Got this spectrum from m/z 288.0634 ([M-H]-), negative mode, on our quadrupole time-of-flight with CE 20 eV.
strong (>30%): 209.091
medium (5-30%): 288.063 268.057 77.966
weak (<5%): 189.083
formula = C8H14F3N3O3S
smiles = NS(=O)(=O)N1CCC(C(=O)NCC(F)(F)F)CC1
